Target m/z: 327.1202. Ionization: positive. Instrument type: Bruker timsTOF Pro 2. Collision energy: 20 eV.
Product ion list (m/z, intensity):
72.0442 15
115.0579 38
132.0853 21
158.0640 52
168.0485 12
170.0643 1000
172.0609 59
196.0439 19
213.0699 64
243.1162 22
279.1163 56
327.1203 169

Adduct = [M+H]+
Formula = C15H22N2O2S2
Smiles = CSC1CCC(NC(=O)N2CCOC(c3cccs3)C2)C1
